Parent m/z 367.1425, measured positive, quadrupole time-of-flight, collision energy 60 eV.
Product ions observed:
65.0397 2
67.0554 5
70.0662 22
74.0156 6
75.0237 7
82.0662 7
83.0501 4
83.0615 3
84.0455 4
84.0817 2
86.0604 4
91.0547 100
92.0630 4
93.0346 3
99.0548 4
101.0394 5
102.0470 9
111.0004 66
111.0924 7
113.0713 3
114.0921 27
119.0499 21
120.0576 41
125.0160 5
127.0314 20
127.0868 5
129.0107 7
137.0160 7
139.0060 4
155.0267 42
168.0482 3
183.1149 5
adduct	[M+H]+
neutral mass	366.1346
precursor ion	C18H24ClN2O4+
fragments	155.0267 C8H8ClO+, 114.0921 C6H12NO+, 111.0004 C6H4Cl+, 91.0547 C7H7+, 70.0662 C4H8N+
diagnostic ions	70.0662 = pyrrolinium (proline/pyrrolidine immonium)
formula	C18H23ClN2O4
rdbe	8
groups	amide; lactam; benzene ring; aryl chloride
smiles	CC(Oc1ccccc1Cl)C(=O)NC1CCN(C2CCOCC2)C1=O
